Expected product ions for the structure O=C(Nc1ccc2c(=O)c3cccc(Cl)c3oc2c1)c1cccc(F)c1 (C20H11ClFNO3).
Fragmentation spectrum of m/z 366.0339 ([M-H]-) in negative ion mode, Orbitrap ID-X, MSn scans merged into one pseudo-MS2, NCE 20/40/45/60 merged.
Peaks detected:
366.032:100[C20H10ClFNO3-] 269.995:95[C14H5ClNO3-] 245.000:56 41.998:21[CNO-] 95.029:20[C6H4F-] 75.023:13[C6H3-] 226.005:7[C13H5ClNO-] 65.998:4
